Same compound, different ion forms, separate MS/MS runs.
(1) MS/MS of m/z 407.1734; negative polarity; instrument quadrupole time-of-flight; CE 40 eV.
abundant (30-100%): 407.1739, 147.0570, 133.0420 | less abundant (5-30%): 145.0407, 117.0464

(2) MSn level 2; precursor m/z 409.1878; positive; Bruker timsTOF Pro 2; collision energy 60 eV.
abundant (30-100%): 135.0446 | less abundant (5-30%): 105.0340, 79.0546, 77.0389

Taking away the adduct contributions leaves 408.1807 from 407.1734 as [M-H]-; 408.1805 from 409.1878 as [M+H]+.
Which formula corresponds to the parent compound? C22H24N4O4. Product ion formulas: from the [M-H]- precursor, 147.0570 C8H7N2O-; 145.0407 C8H5N2O-; 133.0420 C7H5N2O-; 117.0464 C7H5N2-. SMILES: O1COc2cc(CN3CCN(CC(=O)N4CC(=O)Nc5ccccc54)CC3)ccc21.
